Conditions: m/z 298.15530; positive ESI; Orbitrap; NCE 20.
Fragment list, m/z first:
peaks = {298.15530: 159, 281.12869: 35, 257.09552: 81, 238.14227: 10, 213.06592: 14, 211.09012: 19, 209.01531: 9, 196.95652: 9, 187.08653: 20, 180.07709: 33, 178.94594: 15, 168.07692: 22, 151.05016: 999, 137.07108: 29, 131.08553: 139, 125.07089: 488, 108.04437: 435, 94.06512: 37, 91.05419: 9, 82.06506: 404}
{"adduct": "[M+H]+", "formula": "C17H19N3O2", "smiles": "Cn1cc(C(N)=O)cc1C(=O)NCC1CC1c1ccccc1"}
